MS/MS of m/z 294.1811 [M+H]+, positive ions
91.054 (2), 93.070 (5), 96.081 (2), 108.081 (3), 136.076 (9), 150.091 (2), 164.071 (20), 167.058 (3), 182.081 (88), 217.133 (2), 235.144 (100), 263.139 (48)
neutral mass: 293.1739
formula: C15H23N3O3
fragments: 263.139 C14H19N2O3+, 235.144 C13H19N2O2+, 164.071 C9H10NO2+, 136.076 C8H10NO+
groups: amide, pyridine
smiles: CNC(=O)C(NC(=O)c1ccc(C(C)C)[nH]c1=O)C(C)C
instrument: Orbitrap ID-X
collision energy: NCE 15/20/60 merged
